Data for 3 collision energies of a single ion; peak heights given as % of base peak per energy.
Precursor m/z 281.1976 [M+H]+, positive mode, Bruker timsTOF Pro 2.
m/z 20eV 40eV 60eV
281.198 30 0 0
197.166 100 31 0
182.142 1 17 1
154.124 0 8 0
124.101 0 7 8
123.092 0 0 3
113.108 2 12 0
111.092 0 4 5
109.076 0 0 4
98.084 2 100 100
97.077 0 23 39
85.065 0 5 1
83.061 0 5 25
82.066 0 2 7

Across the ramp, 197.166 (C11H21N2O+) is the base peak at the low end and 98.084 (C5H10N2+) at the high end.
1. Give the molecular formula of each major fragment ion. 197.166 C11H21N2O+; 182.142 C10H18N2O+; 113.108 C6H13N2+; 98.084 C5H10N2+; 97.077 C5H9N2+; 83.061 C4H7N2+
2. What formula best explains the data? C14H24N4O2
3. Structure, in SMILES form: Cc1noc(C2CN(CC3CCCCO3)CCN2C)n1
